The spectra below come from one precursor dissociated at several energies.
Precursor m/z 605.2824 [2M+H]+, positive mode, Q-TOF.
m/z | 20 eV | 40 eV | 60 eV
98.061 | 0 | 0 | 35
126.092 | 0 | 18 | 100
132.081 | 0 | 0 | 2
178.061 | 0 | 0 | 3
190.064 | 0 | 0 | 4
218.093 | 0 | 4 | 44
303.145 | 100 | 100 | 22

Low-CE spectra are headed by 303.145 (C15H19N4O3+); high-CE spectra are headed by 126.092 (C7H12NO+).
FRAGMENTS	303.145 C15H19N4O3+, 218.093 C11H12N3O2+, 126.092 C7H12NO+, 98.061 C5H8NO+
FORMULA	C15H18N4O3
SMILES	N#Cc1cn(C2CC2)c(=O)n(CCCN2CCCC2=O)c1=O
